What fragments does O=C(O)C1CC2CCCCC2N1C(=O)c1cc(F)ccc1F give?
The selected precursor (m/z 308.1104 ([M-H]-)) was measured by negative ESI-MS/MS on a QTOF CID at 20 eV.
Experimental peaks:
|Peak m/z|intensity (%)|label|
|:---|:---|:---|
|162.034|7||
|216.120|12|C14H15FN-|
|244.114|100|C15H15FNO-|
|288.104|7|C16H15FNO3-|
|308.112|14|C16H16F2NO3-|
